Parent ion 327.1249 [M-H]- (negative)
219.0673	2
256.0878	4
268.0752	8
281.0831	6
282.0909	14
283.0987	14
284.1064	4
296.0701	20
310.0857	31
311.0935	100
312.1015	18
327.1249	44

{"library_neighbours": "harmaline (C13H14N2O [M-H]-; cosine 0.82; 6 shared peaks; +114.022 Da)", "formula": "C20H16N4O", "precursor_ion": "C20H15N4O-", "fragments": "312.1015 C19H12N4O-, 311.0935 C19H11N4O-, 296.0701 C18H8N4O-, 283.0987 C18H11N4-, 281.0831 C18H9N4-", "smiles": "COc1cccc(Nc2cc(C)c(C#N)c3nc4ccccc4n23)c1", "instrument": "Orbitrap ID-X, MSn scans merged into one pseudo-MS2", "collision_energy": "stepped or merged NCE 20/40/45/60"}
